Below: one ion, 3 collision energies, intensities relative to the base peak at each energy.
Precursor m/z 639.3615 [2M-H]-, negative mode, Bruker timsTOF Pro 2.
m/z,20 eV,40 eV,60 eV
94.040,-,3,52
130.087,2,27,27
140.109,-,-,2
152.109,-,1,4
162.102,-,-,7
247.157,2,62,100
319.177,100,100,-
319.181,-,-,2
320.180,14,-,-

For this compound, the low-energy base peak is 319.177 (C16H23N4O3-) and the high-energy base peak is 247.157 (C13H19N4O-).
Which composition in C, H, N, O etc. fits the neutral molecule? C16H24N4O3. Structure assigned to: 3-[N-(propan-2-yl)-1-[1-(pyrazin-2-yl)piperidin-4-yl]formamido]propanoic acid. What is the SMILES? CC(C)N(CCC(=O)O)C(=O)C1CCN(c2cnccn2)CC1.
